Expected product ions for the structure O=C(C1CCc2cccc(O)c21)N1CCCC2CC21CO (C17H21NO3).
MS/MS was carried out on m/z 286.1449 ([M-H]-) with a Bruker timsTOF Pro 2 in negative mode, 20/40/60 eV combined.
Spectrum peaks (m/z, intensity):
- 102.048/3 "C8H6-"
- 103.056/7 "C8H7-"
- 130.042/28 "C9H6O-"
- 131.050/56 "C9H7O-"
- 133.066/10 "C9H9O-"
- 159.045/100 "C10H7O2-"
- 177.056/5
- 286.145/44 "C17H20NO3-"
Collision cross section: 179.2
